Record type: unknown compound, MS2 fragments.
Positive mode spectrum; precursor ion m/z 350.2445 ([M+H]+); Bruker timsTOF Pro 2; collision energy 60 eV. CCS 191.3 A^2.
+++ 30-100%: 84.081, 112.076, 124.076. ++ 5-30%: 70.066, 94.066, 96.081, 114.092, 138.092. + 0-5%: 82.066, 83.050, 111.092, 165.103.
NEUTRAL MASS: 349.2365
PRECURSOR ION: C19H32N3O3+
FRAGMENTS: 124.076 C7H10NO+; 112.076 C6H10NO+; 84.081 C5H10N+
DIAGNOSTIC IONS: 84.081 = tetrahydropyridinium (piperidine type)
FORMULA: C19H31N3O3
RDBE: 6
GROUPS: amide, tertiary amine, piperidine
SMILES: C1CCN(C(=O)C2CN(C3CCOCC3)C2)CC1C(=O)NCC1CC1
